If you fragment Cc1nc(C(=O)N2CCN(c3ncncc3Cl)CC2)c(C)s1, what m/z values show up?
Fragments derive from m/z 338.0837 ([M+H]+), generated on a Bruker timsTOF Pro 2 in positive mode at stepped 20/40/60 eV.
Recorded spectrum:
+++, above 30% of base peak: 140.0169 [C6H6NOS+],338.0848 [C14H17ClN5OS+]. ++, 5-30%: 70.9958,98.9906,209.0749 [C10H13N2OS+]. +, below 5%: 158.0277,183.0591 [C8H11N2OS+].
